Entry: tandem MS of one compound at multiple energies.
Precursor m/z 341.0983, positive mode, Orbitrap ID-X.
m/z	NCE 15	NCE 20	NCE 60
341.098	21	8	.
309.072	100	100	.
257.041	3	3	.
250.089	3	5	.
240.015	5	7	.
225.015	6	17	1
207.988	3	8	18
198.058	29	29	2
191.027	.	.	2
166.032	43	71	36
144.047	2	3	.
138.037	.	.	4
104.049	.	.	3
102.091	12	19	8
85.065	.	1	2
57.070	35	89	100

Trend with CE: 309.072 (C14H17N2O2S2+) dominant early, 57.070 (C4H9+) dominant late.
Fragmented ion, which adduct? [M+H]+. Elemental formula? C15H20N2O3S2. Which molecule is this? methyl 2-{[(2,2-dimethylpropanoyl)carbamothioyl]amino}-5,6-dihydro-4H-cyclopenta[b]thiophene-3-carboxylate. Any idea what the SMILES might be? COC(=O)c1c(NC(=S)NC(=O)C(C)(C)C)sc2c1CCC2.
